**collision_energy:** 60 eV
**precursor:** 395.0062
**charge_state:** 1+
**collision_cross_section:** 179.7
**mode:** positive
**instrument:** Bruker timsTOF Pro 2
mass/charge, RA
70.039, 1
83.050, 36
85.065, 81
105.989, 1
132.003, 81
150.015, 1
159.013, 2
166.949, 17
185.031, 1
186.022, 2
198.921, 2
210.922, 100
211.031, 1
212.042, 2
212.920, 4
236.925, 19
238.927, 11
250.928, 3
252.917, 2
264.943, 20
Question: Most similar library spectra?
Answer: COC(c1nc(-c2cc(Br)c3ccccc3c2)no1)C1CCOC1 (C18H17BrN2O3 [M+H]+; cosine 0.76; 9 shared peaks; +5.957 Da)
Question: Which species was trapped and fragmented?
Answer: [M+H]+
Question: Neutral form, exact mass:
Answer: 393.9987
Question: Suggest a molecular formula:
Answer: C16H15BrN2O3S
Question: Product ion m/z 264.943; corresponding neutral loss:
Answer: C6H10O3
Question: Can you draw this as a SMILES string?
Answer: COC(c1nc(-c2ccc3scc(Br)c3c2)no1)C1CCOC1
